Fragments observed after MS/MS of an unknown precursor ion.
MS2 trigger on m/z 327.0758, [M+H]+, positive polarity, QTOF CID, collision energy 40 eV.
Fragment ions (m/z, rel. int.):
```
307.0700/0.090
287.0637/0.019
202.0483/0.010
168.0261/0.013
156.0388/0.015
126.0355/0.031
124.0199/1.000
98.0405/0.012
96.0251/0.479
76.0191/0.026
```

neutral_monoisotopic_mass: 326.0678. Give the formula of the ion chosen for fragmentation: C15H11F4N2O2+. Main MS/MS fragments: 307.0700 C15H10F3N2O2+, 126.0355 C6H5FNO+, 124.0199 C6H3FNO+. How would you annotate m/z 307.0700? C15H10F3N2O2+. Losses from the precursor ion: FH (hydrogen fluoride) to 307.0700. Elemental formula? C15H10F4N2O2. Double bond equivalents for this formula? 10. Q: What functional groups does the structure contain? amide, benzene ring, pyridine, trifluoromethyl, aryl fluoride. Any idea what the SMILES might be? O=C(c1cncc(F)c1)N1CCOc2ccc(C(F)(F)F)cc21. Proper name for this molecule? 4-(5-fluoropyridine-3-carbonyl)-6-(trifluoromethyl)-3,4-dihydro-2H-1,4-benzoxazine.
